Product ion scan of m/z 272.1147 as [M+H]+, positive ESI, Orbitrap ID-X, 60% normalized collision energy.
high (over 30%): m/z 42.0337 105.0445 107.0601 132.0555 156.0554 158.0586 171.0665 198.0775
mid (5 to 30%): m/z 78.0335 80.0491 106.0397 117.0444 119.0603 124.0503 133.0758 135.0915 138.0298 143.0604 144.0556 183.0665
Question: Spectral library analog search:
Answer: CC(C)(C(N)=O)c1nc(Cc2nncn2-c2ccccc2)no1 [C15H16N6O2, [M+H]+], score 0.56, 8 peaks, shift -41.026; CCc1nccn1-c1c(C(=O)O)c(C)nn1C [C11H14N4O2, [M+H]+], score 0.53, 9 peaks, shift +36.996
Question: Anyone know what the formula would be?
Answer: C13H13N5O2
Question: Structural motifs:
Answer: carboxylic acid; pyrazole; pyrimidine
Question: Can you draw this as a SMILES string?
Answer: CCn1ncc(-c2ccnc3cc(C(=O)O)nn23)c1C
